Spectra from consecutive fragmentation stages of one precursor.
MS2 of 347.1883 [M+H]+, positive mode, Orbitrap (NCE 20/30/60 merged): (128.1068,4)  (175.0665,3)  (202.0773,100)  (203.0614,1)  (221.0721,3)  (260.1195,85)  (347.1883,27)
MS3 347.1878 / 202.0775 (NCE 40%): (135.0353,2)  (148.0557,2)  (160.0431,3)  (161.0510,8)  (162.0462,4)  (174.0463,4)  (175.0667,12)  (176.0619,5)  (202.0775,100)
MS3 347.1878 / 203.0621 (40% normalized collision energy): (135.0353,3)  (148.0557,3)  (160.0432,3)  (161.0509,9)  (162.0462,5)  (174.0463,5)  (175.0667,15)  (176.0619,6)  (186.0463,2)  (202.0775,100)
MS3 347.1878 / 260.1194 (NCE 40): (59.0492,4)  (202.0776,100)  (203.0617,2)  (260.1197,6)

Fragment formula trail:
C18H24FN4O2+, minus C7H15NO2 gives C11H9FN3+
C18H24FN4O2+, minus C7H16N2O gives C11H8FN2O+
C18H24FN4O2+, minus C4H9NO gives C14H15FN3O+
FORMULA	C18H23FN4O2
SMILES	Cc1nc2cc(F)cc(C(=O)NC(C)CN3CCOCC3)c2nc1C
